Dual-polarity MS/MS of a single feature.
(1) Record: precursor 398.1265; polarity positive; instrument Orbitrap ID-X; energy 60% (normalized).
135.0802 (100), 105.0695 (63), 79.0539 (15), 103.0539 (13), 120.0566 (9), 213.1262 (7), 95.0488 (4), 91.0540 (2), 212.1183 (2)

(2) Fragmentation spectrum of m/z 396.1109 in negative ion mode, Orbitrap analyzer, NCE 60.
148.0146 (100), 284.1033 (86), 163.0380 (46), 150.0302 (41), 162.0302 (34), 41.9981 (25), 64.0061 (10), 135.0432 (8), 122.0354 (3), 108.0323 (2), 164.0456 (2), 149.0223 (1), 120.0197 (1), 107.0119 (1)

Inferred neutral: 397.1192 from 398.1265 as [M+H]+, 397.1182 from 396.1109 as [M-H]-
1. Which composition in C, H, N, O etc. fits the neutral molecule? C21H20ClN3O3
2. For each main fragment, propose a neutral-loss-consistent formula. from the [M+H]+ precursor, 135.0802 C9H11O+; 105.0695 C8H9+; 103.0539 C8H7+; 95.0488 C6H7O+; 79.0539 C6H7+
3. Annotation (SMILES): COc1ccc(CCN2CC3=C(C2=O)C(c2ccccc2Cl)NC(=O)N3)cc1
